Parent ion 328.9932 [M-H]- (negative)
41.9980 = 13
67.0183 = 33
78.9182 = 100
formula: C15H11BrN2O2
groups: amide; benzene ring; pyridine; furan; aryl bromide
smiles: Cc1cc(NC(=O)c2ccco2)c2cc(Br)ccc2n1
instrument: Orbitrap ID-X
collision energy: NCE 60%
